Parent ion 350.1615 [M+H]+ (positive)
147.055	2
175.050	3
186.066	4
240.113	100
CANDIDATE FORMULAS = C19H19N5O2 (+1.0 ppm), C14H22F3N5S (-1.7 ppm), C9H26ClFN7O2P (-4.6 ppm); 29 CHNOPSFCl formulas within 5 ppm
FORMULA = C19H19N5O2
SMILES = Cc1ccc(OC2CCCN(C(=O)c3cnc4ccccc4n3)C2)nn1
INSTRUMENT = Orbitrap ID-X
COLLISION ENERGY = NCE 20
